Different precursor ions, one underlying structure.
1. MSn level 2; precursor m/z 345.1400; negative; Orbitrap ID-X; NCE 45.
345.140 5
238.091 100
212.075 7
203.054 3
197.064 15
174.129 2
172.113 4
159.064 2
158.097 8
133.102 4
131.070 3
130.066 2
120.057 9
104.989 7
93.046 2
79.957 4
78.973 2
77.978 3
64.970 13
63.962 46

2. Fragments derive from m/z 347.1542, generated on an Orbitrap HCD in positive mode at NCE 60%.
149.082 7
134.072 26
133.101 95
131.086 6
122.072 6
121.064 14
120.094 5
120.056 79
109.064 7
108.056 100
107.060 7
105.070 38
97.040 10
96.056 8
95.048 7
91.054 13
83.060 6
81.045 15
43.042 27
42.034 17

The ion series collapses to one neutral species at 346.1473 from 345.1400 as [M-H]-; 346.1469 from 347.1542 as [M+H]+.
Provide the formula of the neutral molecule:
C17H22N4O2S
Which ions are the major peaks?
from the [M-H]- precursor, 238.091 C12H16NO2S-, 197.064 C10H13O2S-, 120.057 C6H6N3-, 64.970 HO2S-, 63.962 O2S-
SMILES:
Cc1cc(C)c(C)c(S(=O)(=O)NC2CN(c3cnccn3)C2)c1C
